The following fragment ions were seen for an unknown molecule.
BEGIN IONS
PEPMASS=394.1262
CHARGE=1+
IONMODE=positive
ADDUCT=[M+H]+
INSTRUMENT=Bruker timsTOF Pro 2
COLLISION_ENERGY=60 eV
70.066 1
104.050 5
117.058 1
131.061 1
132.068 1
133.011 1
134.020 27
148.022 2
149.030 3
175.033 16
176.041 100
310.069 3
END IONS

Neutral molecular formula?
C18H23N3O3S2
Best-matching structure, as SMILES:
c1cc(S(=O)(=O)N2CCCC2)ccc1-c1csc(NC(=O)CCCC)n1
